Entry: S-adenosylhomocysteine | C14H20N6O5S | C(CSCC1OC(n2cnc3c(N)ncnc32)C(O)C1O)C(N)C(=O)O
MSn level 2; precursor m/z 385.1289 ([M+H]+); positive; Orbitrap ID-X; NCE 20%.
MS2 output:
88.021/35
134.027/945
136.061/1000
250.075/130
